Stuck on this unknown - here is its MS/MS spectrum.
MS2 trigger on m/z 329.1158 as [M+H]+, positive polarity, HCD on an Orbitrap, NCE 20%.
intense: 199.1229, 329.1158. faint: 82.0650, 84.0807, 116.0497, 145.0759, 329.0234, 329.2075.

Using [M+H]+, the arithmetic 329.1158 - 1.0073 gives 328.1085 Da for M.
Mass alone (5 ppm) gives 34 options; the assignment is C17H17ClN4O, error -1.7 ppm, RDBE 11.
Breaking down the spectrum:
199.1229 C13H15N2+, loss of C4H3ClN2O
145.0759 C9H9N2+, loss of C8H9ClN2O
Possible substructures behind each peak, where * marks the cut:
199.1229 *C1CCN(Cc2cccc(C#N)c2)CC1
Everything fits N#Cc1cccc(CN2CCC(Oc3ncc(Cl)cn3)CC2)c1, a C17H17ClN4O molecule.
